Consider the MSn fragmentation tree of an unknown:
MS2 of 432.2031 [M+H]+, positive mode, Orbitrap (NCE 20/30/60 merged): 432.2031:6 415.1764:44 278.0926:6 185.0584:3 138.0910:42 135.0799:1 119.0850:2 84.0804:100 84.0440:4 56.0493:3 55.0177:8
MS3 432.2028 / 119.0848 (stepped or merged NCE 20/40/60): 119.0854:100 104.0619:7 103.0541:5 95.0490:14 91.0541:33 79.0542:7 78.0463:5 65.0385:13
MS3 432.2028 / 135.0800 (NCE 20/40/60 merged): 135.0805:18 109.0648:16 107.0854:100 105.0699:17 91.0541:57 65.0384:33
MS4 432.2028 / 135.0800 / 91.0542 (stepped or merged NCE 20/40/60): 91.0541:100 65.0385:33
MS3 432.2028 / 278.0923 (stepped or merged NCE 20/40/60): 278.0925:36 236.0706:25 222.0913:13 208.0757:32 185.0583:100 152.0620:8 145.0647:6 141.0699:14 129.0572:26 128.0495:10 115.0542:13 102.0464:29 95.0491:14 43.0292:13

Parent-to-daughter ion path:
C24H26N5O3+, minus C8H14N2O gives C16H12N3O2+
Molecular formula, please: C24H25N5O3
Best-matching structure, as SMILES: c1ccc(Oc2ccc(-c3nn(C4CCCN(C(=O)C=C)C4)c(N)c3C(N)=O)cc2)cc1
Title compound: Btk inhibitor 2
